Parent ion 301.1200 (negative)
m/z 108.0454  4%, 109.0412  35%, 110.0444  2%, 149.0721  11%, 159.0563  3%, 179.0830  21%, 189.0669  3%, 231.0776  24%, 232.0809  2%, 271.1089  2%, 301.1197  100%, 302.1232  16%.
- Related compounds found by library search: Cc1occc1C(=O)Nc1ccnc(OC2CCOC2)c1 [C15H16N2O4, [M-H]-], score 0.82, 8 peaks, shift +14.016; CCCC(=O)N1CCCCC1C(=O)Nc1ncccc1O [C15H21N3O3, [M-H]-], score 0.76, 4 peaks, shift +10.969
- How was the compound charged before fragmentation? [M-H]-
- Candidate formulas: C16H18N2O4 (+2.1 ppm), C15H23ClO4 (-4.0 ppm), C10H20F2N2O6 (-5.5 ppm), C14H15FN6O (-6.2 ppm); 41 CHNOPSFCl formulas within 10 ppm
- Predicted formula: C16H18N2O4
- Peak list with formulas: 231.0776 C12H11N2O3-, 179.0830 C9H11N2O2-, 149.0721 C8H9N2O-, 109.0412 C5H5N2O-, 108.0454 C6H6NO-
- Propose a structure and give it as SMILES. Cc1cc(C(=O)Nc2ccnc(OC3CCOC3)c2)c(C)o1
- Instrument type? Bruker timsTOF Pro 2
- Collision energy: stepped 20/40/60 eV
- Collision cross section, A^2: 181.6
